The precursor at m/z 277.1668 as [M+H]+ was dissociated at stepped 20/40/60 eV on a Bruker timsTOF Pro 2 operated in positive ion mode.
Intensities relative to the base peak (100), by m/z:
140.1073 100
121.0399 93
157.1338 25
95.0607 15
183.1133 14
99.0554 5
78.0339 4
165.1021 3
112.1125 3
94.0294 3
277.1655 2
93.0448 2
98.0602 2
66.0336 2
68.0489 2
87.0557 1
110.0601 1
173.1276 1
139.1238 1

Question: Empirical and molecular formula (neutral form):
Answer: C14H20N4O2
Question: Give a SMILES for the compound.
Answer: C1CCCN(CCNC(=O)Nc2cccnc2)C(=O)C1
